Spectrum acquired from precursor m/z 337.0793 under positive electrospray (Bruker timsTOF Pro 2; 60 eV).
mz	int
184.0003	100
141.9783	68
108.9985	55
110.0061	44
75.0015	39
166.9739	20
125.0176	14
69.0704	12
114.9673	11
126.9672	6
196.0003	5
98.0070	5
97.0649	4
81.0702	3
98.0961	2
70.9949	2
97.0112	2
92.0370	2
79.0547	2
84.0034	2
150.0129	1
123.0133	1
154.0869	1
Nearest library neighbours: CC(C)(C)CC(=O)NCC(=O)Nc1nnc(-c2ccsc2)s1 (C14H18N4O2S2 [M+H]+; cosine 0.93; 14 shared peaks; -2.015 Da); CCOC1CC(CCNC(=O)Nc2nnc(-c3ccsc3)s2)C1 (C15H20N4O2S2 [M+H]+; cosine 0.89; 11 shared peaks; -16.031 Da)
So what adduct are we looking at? [M+H]+
Q: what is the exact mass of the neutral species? 336.0715
Which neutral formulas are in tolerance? C10H19ClF2N2O4S (-0.6 ppm), C8H15F3N4O5S (+1.5 ppm), C14H16N4O2S2 (+1.7 ppm), C19H10F2N2O2 (+2.9 ppm), C13H20O6S2 (+5.6 ppm); 111 CHNOPSFCl formulas within 10 ppm
Identify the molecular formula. C14H16N4O2S2
Major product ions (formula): 196.0003 C7H6N3S2+, 184.0003 C6H6N3S2+, 166.9739 C6H3N2S2+, 97.0649 C6H9O+, 69.0704 C5H9+
Structure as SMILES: O=C(CNC(=O)C1CCCC1)Nc1nnc(-c2ccsc2)s1
Which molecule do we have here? 2-(cyclopentylformamido)-N-[5-(thiophen-3-yl)-1,3,4-thiadiazol-2-yl]acetamide
